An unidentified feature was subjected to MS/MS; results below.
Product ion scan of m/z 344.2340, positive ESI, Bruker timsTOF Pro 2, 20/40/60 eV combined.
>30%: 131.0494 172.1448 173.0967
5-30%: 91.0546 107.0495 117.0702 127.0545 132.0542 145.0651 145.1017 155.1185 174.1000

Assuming [M+H]+, subtracting the adduct gives 344.2340 - 1.0073 = 343.2267 Da for the neutral.
Mass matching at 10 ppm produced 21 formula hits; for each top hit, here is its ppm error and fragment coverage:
C17H30FN3O3 -1.2 ppm, 32%
C11H31FN7O2P +1.9 ppm, 42%
C20H29N3O2 +2.2 ppm, 95%
C15H30ClN7 +4.7 ppm, 38%
C13H26FN9O +6.7 ppm, 35%
best_formula=C20H29N3O2 ppm_error=+2.2 rdbe=8
My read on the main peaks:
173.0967 C12H13O+, loss of C8H17N3O
172.1448 C8H18N3O+, loss of C12H12O
145.1017 C11H13+, loss of C9H17N3O2
145.0651 C10H9O+, loss of C10H21N3O
131.0494 C9H7O+, loss of C11H23N3O
107.0495 C7H7O+, loss of C13H23N3O
91.0546 C7H7+, loss of C13H23N3O2; benzyl/tropylium
Fragments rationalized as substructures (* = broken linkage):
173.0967 *C1CC2(CCC2)Oc2ccccc21
172.1448 *NCCN1CCN(C(C)=O)CC1
145.0651 *c1ccccc1OC1(*)CCC1
Verdict: O1c2ccccc2C(NCCN2CCN(C(C)=O)CC2)CC12CCC2 (formula C20H29N3O2).
